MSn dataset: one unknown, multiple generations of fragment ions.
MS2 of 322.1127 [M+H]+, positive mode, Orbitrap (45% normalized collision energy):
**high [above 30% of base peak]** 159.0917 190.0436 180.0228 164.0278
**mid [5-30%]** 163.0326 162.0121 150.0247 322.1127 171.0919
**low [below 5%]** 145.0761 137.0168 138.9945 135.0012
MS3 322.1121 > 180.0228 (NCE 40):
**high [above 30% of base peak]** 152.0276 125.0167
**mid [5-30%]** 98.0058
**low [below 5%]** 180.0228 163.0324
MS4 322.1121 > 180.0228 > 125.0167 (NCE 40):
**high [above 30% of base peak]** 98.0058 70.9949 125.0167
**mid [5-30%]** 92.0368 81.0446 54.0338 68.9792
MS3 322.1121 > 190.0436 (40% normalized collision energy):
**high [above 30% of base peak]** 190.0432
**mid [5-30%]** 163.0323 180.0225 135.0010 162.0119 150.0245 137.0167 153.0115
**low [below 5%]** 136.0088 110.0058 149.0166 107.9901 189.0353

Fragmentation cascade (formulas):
C17H16N5S+ -(C8H8N2)-> C9H8N3S+
formula	C17H15N5S
smiles	c1nccc2sc(N3CC(n4c(C)nc5ccccc54)C3)nc12
